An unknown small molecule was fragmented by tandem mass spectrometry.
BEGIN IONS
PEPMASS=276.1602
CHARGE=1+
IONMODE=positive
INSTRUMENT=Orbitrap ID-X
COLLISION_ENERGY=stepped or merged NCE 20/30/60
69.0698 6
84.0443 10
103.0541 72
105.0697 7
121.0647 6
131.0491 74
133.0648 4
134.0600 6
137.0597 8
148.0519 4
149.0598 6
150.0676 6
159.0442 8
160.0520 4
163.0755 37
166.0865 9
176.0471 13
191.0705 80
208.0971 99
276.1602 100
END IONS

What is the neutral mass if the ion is [M+H]+? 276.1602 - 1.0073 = 275.1529 Da.
Got 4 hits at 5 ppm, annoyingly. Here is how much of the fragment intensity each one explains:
C9H21N7OS +0.3 ppm, 62%
C16H21NO3 +2.8 ppm, 100%
C14H23F2NS +3.6 ppm, 45%
C16H21NO3 was retained as the molecular formula: +2.8 ppm, RDBE 7, best fragment agreement.
Which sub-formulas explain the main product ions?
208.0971 C11H14NO3+, loss of C5H8
191.0705 C11H11O3+, loss of C5H11N
163.0755 C10H11O2+, loss of C6H11NO
131.0491 C9H7O+, loss of C7H15NO2
103.0541 C8H7+, loss of C8H15NO3
Fragment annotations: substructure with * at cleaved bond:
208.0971 *Oc1cc(C2CNC(=O)C2)ccc1OC
The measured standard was Rolipram (C16H21NO3), SMILES c1(C2CNC(=O)C2)ccc(OC)c(OC2CCCC2)c1.
Molecule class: Pyrrolidines / Phenylpyrrolidines
